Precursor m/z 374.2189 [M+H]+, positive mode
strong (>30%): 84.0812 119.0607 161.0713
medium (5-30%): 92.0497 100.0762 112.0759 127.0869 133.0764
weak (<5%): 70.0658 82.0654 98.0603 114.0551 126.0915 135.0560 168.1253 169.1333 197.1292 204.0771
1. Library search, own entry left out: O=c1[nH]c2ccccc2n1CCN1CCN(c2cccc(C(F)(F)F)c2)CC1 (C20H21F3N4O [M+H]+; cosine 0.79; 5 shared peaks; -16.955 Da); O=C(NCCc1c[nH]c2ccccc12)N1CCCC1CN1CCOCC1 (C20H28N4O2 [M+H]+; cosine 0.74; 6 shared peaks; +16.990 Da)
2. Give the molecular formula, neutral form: C19H27N5O3
3. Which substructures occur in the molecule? tertiary amine, urea, benzene ring, morpholine, pyrrolidine, imidazole
4. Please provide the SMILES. O=C(NCCn1c(=O)[nH]c2ccccc21)N1CCCC1CN1CCOCC1
5. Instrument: Bruker timsTOF Pro 2
6. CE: 60 eV
7. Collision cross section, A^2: 185.6
